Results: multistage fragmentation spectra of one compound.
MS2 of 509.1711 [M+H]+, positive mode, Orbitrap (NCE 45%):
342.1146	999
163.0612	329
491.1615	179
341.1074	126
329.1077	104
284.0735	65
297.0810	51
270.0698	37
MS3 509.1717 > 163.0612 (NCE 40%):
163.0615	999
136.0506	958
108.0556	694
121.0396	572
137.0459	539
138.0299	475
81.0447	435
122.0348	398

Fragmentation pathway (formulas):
C23H25N8O4S+ -(C16H18N4O3S)-> C7H7N4O+
1. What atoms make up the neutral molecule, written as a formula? C23H24N8O4S
2. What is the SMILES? COc1ccc(-c2nc(N3CCOCC3)c3sc(CN(C)c4ncc(C(=O)NO)cn4)cc3n2)cn1
